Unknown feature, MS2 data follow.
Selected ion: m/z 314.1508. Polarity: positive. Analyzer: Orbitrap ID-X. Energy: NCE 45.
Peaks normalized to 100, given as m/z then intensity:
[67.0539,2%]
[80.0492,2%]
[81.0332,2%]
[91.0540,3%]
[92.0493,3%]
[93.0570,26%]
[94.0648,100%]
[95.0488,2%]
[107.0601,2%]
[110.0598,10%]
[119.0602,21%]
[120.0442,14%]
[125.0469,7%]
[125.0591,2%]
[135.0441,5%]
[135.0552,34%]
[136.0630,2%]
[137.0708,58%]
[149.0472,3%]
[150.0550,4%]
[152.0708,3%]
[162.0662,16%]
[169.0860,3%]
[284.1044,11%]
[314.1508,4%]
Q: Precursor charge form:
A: [M+H]+
Q: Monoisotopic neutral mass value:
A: 313.1426
Q: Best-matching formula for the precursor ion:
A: C17H20N3O3+
Q: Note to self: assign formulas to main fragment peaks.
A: 137.0708 C7H9N2O+; 135.0552 C7H7N2O+; 119.0602 C7H7N2+; 94.0648 C6H8N+; 93.0570 C6H7N+
Q: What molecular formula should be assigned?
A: C17H19N3O3
Q: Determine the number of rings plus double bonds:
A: 10
Q: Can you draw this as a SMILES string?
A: CCOc1ccc(C=NNC(=O)c2ccc(C)nc2)cc1OC
